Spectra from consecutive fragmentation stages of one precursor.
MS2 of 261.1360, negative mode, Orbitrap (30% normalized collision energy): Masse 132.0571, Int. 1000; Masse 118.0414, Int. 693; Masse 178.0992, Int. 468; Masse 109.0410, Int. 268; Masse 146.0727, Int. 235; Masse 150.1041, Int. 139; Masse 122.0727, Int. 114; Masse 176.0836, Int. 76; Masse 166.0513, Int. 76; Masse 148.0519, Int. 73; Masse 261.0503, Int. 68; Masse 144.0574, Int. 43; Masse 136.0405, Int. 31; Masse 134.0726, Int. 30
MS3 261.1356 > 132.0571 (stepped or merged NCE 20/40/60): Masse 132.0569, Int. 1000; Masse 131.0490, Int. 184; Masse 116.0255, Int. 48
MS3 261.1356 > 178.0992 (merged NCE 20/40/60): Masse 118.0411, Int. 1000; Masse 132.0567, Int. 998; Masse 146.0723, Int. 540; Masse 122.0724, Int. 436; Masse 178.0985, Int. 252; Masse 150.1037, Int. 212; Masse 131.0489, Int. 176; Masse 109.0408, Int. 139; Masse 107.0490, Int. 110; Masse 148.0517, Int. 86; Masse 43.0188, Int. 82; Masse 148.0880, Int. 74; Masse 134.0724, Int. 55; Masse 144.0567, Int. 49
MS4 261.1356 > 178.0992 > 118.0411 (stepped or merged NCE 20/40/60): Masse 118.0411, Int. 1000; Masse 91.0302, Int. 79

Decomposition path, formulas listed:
C13H17N4O2- -(C6H11NO2)-> C7H6N3-
C13H17N4O2- -(C4H5NO)-> C9H12N3O- -(C3H8O)-> C6H4N3-
{"adduct": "[M-H]-", "formula": "C13H18N4O2", "smiles": "O=C(Nc1cccnc1N1CCOCC1)NC1CC1", "name": "3-cyclopropyl-1-[2-(morpholin-4-yl)pyridin-3-yl]urea"}
